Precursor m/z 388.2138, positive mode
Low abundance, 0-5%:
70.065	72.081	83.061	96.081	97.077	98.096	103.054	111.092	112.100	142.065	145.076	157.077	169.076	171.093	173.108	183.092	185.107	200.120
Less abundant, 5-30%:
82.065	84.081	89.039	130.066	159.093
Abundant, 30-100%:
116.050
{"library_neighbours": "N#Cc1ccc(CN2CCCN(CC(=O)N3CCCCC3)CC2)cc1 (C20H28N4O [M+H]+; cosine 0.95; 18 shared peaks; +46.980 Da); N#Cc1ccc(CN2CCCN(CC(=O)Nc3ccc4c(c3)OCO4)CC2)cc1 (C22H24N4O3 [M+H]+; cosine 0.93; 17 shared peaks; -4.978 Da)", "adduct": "[M+H]+", "neutral_mass": "387.2059", "candidate_formulas": "C17H30ClF4N3 (+0.2 ppm), C23H25N5O (+1.6 ppm), C13H31F2N7S2 (+3.8 ppm), C12H33N7O3S2 (-5.4 ppm); 54 CHNOPSFCl formulas within 10 ppm", "formula": "C23H25N5O", "precursor_ion": "C23H26N5O+", "fragments": "159.093 C10H11N2+; 130.066 C9H8N+; 116.050 C8H6N+; 84.081 C5H10N+; 82.065 C5H8N+", "rdbe": "14", "smiles": "Cc1cccc(-c2noc(CN3CCCN(Cc4ccc(C#N)cc4)CC3)n2)c1", "instrument": "Bruker timsTOF Pro 2", "collision_energy": "60 eV", "ccs": "195.4"}
